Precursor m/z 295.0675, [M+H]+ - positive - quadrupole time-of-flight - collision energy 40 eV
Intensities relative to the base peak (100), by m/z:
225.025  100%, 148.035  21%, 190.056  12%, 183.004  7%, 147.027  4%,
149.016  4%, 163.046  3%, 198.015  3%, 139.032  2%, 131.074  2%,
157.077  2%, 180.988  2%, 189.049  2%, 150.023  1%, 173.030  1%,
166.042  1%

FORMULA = C14H15ClN2OS
SMILES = Clc1ccc(-c2nc(NC(=O)C(C)C)sc2C)cc1
